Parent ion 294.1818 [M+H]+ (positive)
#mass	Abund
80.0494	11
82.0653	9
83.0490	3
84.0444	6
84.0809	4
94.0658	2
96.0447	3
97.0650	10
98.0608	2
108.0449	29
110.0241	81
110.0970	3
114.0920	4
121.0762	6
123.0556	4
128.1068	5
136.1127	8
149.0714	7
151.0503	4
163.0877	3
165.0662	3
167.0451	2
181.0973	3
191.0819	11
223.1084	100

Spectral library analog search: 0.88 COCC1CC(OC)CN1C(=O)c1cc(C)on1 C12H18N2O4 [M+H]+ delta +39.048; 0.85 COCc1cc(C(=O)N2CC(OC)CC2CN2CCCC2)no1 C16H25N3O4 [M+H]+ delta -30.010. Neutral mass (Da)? 293.1739. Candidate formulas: C12H24FN3O4 (-1.9 ppm), C15H23N3O3 (+2.0 ppm), C13H28NO4P (-3.7 ppm), C15H23F4N (-7.3 ppm), C15H26ClF2N (+8.0 ppm); 13 CHNOPSFCl formulas within 10 ppm. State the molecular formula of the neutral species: C15H23N3O3. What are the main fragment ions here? 223.1084 C11H15N2O3+, 191.0819 C10H11N2O2+, 136.1127 C9H14N+, 110.0241 C5H4NO2+, 108.0449 C6H6NO+, 97.0650 C6H9O+, 82.0653 C5H8N+, 80.0494 C5H6N+. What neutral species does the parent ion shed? C4H9N (pyrrolidine) to 223.1084. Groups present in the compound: amide, methoxy, tertiary amine, pyrrolidine. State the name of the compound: 3-[(2S,4S)-4-methoxy-2-[(pyrrolidin-1-yl)methyl]pyrrolidine-1-carbonyl]-5-methyl-1,2-oxazole. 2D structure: COC1CC(CN2CCCC2)N(C(=O)c2cc(C)on2)C1. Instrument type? Bruker timsTOF Pro 2. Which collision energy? 40 eV. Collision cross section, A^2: 169.5.
